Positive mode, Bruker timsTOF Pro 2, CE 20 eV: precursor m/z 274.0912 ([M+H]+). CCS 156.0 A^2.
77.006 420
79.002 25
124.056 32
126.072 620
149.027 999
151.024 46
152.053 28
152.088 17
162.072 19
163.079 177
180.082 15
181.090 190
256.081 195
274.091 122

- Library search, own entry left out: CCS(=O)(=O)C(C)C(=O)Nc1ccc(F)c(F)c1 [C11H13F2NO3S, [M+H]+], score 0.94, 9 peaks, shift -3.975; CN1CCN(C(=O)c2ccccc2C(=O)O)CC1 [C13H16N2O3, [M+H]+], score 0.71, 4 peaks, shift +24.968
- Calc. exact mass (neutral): 273.0835
- Formulas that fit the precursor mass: C12H16FNO3S (+1.6 ppm), C7H11F4N5O2 (-3.5 ppm), C9H15ClF3N3O (-6.0 ppm), C7H19N3O4S2 (+8.1 ppm); 26 CHNOPSFCl formulas within 10 ppm
- Give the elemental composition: C12H16FNO3S
- Parent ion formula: C12H17FNO3S+
- Annotated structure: CCS(=O)(=O)C(C)C(=O)Nc1cc(F)ccc1C
